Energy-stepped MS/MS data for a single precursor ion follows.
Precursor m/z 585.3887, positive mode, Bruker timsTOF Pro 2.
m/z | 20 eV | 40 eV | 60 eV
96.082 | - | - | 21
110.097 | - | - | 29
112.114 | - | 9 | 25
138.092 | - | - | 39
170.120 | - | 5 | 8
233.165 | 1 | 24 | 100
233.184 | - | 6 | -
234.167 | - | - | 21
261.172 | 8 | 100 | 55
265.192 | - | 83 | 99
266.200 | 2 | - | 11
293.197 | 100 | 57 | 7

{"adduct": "[2M+H]+", "fragments": "293.197 C15H25N4O2+; 261.172 C14H21N4O+; 138.092 C8H12NO+; 112.114 C7H14N+; 110.097 C7H12N+; 96.082 C6H10N+", "formula": "C15H24N4O2", "name": "5-(4-methoxy-4-methylazepane-1-carbonyl)-4,5,6,7-tetrahydro-1H-1,2,3-benzotriazole", "smiles": "COC1(C)CCCN(C(=O)C2CCc3[nH]nnc3C2)CC1"}
